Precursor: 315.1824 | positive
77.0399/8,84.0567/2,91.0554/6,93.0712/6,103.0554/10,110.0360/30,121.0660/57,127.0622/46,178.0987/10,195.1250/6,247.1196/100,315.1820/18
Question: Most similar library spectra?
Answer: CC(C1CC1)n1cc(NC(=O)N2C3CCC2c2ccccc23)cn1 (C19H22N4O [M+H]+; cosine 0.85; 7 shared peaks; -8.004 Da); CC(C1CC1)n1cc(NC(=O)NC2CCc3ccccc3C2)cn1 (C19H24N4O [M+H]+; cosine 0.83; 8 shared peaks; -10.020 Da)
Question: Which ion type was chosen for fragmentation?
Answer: [M+H]+
Question: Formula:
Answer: C17H22N4O2
Question: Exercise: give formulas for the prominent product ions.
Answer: 247.1196 C12H15N4O2+; 178.0987 C9H12N3O+; 127.0622 C4H7N4O+; 121.0660 C8H9O+; 110.0360 C4H4N3O+; 103.0554 C8H7+; 91.0554 C7H7+; 77.0399 C6H5+
Question: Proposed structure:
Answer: CC(NC(=O)Nc1cnn(C(C)C2CC2)c1)c1cccc(O)c1
Question: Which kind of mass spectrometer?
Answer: Bruker timsTOF Pro 2
Question: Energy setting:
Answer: stepped 20/40/60 eV
Question: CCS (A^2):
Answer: 182.9
